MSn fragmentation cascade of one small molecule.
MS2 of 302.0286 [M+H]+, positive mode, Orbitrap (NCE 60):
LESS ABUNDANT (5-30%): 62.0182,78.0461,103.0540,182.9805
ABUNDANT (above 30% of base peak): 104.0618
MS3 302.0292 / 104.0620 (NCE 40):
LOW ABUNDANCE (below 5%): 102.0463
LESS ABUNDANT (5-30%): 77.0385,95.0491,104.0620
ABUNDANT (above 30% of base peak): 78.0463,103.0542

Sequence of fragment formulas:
C14H13BrN3+, minus C6H5BrN3 gives C8H8+
1. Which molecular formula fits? C14H12BrN3
2. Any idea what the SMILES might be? N#Cc1cccnc1NCCc1ccc(Br)cc1
